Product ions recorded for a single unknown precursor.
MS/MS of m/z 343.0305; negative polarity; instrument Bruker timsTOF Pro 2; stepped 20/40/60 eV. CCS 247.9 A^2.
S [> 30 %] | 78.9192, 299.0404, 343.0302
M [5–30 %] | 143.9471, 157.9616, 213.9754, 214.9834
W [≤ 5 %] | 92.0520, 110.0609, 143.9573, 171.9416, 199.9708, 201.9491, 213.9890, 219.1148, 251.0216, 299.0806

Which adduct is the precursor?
[M-H]-
Annotated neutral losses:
CO2 (carbon dioxide) to 299.0404
Top-ranked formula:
C13H17BrN2O4
Molecular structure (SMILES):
C1(N(CC(=O)O)C(=O)c2cc(Br)cn2C)CCOCC1
